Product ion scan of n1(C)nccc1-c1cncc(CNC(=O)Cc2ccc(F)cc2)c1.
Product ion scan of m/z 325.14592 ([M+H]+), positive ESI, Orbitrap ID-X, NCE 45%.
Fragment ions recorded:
[109.04469, 36]; [118.06520, 5]; [145.07582, 24]; [160.08675, 4]; [172.08687, 95]; [173.09473, 9];
[187.09757, 10]; [189.11336, 100]; [190.09674, 4]; [211.09734, 5]; [307.13446, 11]; [325.14566, 75]
